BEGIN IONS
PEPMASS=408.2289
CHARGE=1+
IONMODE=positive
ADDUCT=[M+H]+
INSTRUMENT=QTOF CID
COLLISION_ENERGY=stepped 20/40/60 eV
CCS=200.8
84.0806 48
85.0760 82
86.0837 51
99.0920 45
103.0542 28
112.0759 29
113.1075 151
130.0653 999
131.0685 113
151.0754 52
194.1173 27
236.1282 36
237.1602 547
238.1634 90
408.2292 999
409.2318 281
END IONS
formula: C24H29N3O3
smiles: c12ccccc1[nH]cc2CCC(=O)N1CCN(CCOc2ccc(OC)cc2)CC1
name: 3-(1H-indol-3-yl)-1-{4-[2-(4-methoxyphenoxy)ethyl]piperazin-1-yl}propan-1-one
